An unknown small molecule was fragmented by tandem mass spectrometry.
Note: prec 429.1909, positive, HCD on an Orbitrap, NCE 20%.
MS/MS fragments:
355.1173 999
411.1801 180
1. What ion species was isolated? [M+H]+
2. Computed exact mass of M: 428.1835
3. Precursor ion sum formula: C24H29O7+
4. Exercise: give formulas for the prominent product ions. 411.1801 C24H27O6+; 355.1173 C20H19O6+
5. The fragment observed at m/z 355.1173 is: C20H19O6+
6. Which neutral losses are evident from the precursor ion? H2O (water) to 411.1801
7. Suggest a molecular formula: C24H28O7
8. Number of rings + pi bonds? 11
9. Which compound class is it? Organoheterocyclic compounds > Benzopyrans > 1-benzopyrans
10. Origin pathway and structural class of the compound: Shikimates and Phenylpropanoids / Xanthones
11. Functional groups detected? phenol, alcohol, methoxy, benzene ring, prenyl
12. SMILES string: COc1c(O)cc2oc3cc(O)c(CC=C(C)C)c(O)c3c(=O)c2c1CCC(C)(C)O
13. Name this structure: Garcinone d
14. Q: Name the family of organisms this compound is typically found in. Clusiaceae
